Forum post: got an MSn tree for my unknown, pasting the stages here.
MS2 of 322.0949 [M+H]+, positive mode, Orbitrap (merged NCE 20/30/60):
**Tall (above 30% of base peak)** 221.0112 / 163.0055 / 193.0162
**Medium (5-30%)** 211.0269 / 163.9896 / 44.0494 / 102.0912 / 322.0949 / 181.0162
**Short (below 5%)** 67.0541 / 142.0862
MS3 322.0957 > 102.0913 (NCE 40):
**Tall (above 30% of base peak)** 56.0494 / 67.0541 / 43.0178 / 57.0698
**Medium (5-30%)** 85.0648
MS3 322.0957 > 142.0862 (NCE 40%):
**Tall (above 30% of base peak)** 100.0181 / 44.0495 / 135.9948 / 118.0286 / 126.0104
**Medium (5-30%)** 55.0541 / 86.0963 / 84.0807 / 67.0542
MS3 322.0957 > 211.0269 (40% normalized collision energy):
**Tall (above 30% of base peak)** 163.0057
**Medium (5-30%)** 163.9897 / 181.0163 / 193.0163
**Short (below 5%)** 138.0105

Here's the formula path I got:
C15H17ClN3O3+ -(C10H5ClN2O2)-> C5H12NO+
C15H17ClN3O3+ -(C8H5ClN2O)-> C7H12NO2+
1. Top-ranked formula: C15H16ClN3O3
2. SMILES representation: O=C(Cn1cnc2cc(Cl)ccc2c1=O)NCC1CCCO1
